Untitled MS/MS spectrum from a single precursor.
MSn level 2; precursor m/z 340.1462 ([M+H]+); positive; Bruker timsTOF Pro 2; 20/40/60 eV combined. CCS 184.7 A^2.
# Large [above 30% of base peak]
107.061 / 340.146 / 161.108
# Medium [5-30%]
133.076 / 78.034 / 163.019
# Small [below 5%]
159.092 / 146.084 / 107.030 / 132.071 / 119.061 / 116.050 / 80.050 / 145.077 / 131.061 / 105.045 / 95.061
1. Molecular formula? C19H18FN3O2
2. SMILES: O=C(NC1CCN(c2ccccn2)CC1)c1cc2cc(F)ccc2o1
3. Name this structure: 5-fluoro-N-[1-(pyridin-2-yl)piperidin-4-yl]-1-benzofuran-2-carboxamide
